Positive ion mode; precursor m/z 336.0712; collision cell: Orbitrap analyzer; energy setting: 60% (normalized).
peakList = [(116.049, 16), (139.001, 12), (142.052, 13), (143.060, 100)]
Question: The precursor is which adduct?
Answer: [M+H]+
Question: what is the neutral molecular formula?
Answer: C17H10FN5S
Question: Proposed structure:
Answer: Fc1cccc(-c2nn3c(-c4cc5ccccc5[nH]4)nnc3s2)c1
